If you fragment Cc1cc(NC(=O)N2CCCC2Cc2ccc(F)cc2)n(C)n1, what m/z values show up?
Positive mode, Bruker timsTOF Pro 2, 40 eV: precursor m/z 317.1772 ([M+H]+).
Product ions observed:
- Abundant (30-100%): 138.067
- Less abundant (5-30%): 109.045, 206.098
- Low abundance (0-5%): 180.119, 135.061, 110.072, 163.092
Collision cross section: 171.7
